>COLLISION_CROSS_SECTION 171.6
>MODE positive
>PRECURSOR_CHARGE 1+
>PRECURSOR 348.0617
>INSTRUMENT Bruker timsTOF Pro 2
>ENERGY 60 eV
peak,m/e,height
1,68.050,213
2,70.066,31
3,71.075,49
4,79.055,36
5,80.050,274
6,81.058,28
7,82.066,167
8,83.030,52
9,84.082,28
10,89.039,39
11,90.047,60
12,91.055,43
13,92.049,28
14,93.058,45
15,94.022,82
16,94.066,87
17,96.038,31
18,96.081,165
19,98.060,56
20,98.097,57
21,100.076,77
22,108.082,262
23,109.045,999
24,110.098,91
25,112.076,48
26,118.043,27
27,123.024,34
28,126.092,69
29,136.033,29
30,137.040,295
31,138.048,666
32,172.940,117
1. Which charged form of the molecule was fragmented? [M+H]+
2. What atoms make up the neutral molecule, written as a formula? C14H19BrFNO3
3. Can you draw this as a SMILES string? COC1CC(CO)N(CCOc2cc(F)cc(Br)c2)C1
